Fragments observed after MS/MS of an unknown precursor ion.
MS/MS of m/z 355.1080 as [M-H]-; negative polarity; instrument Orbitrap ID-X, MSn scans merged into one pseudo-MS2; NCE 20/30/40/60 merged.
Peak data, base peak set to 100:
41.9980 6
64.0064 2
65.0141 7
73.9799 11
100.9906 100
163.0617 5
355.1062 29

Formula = C17H17ClN6O
Smiles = c1(Cl)cnn(Cc2ccc(C(=O)NN=Cc3cn(C)nc3C)cc2)c1
